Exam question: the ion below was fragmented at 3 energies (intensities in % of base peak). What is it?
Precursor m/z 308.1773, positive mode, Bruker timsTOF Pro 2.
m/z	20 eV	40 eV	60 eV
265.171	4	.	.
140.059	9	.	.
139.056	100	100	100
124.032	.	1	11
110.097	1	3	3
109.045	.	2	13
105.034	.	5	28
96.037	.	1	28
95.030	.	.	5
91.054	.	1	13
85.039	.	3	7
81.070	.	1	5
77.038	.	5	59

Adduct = [M+H]+
Fragments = 139.056 C8H8FO+; 109.045 C7H6F+; 105.034 C7H5O+; 96.037 C6H5F+; 91.054 C7H7+; 77.038 C6H5+
Formula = C16H22FN3O2
Smiles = C12(CCC1)CN(C(=O)NCc1ccc(OC)c(F)c1)CC2N
